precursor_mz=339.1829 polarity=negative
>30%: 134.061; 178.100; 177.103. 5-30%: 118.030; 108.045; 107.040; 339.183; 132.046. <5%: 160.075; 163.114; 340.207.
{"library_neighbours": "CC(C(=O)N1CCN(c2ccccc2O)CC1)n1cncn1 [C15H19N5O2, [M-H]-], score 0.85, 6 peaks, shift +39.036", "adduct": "[M-H]-", "formula": "C19H24N4O2", "fragments": "178.100 C9H12N3O-, 177.103 C10H13N2O-, 160.075 C10H10NO-, 134.061 C8H8NO-, 132.046 C8H6NO-, 118.030 C7H4NO-, 108.045 C6H6NO-", "smiles": "Cn1ncc2c1CC(C(=O)N1CCN(c3ccccc3O)CC1)CC2", "instrument": "Bruker timsTOF Pro 2", "collision_energy": "40 eV", "ccs": "182.8"}
